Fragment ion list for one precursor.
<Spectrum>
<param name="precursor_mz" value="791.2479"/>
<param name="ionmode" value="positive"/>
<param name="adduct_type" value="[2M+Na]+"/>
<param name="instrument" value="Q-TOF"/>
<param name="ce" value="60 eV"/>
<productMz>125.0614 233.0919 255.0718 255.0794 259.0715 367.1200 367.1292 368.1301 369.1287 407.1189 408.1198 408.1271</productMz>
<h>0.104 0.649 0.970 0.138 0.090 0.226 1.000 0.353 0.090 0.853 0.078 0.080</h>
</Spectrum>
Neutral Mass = 384.1297
Precursor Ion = C36H38F6N4NaO8+
Fragments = 255.0718 C10H11F3N2NaO+, 233.0919 C12H13N2O3+
Formula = C18H19F3N2O4
Rdbe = 9
Groups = carboxylic acid, amide, benzene ring, trifluoromethyl
Smiles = C1=CCC(C(=O)Nc2cc(C(=O)NCC(F)(F)F)ccc2C)C(C(=O)O)C1
Name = 6-({2-methyl-5-[(2,2,2-trifluoroethyl)carbamoyl]phenyl}carbamoyl)cyclohex-3-ene-1-carboxylic acid
